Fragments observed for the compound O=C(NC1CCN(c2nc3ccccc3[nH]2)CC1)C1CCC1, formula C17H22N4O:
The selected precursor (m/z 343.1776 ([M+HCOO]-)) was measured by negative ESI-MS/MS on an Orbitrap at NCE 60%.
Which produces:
<269.1400, 100> C15H17N4O-, <132.0560, 86> C7H6N3-, <98.0606, 56> C5H8NO-, <198.1027, 42> C12H12N3-, <70.0293, 41> C3H4NO-, <144.0560, 38> C8H6N3-, <297.1716, 28> C17H21N4O-, <215.1294, 23> C12H15N4-, <41.9980, 22> CNO-, <44.9976, 12>, <131.0481, 10> C7H5N3-
